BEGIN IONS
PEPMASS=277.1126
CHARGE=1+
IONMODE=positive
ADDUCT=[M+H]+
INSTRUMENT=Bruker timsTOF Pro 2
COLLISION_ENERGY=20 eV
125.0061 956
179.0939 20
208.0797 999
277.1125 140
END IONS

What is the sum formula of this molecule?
C13H16N4OS
What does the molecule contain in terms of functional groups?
amide, piperidine, thiophene
Give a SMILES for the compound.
Cc1ccsc1C(=O)N1CCCC(n2cncn2)C1
